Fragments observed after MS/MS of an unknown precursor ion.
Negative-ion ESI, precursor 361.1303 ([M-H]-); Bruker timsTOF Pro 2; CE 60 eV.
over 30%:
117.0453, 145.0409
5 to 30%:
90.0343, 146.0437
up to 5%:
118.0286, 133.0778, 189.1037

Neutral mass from [M-H]-: 361.1303 + 1.0073 = 362.1376 Da.
Formula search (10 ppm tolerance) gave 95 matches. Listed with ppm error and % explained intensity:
C10H16F2N10O3 +0.2 ppm, 100%
C20H18N4O3 -0.9 ppm, 100%
C12H22N6O5S +0.9 ppm, 100%
C14H19N8O2P +2.0 ppm, 100%
Tied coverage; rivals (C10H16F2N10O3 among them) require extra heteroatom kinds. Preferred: C20H18N4O3, -0.9 ppm, RDBE 14.
Taking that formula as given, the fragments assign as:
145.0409 C8H5N2O-, loss of C12H12N2O2
117.0453 C7H5N2-, loss of C13H12N2O3
90.0343 C6H4N-, loss of C14H13N3O3
Structure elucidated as n1[nH]c2ccccc2c(=O)c1C(=O)Nc1cccc(N2CCCCC2=O)c1; its formula is C20H18N4O3.
Remember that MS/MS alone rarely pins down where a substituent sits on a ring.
